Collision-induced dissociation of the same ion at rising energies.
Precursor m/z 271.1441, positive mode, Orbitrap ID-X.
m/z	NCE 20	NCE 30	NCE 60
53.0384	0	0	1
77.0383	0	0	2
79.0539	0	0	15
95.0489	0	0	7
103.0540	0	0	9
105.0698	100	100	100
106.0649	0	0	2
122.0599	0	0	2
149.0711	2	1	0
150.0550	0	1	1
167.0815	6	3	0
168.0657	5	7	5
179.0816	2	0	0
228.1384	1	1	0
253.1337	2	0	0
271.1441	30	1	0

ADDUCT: [M+H]+
FRAGMENTS: 105.0698 C8H9+, 79.0539 C6H7+
FORMULA: C16H18N2O2
SMILES: Cc1ccccc1CNC(=O)c1cn(C)c(C)cc1=O
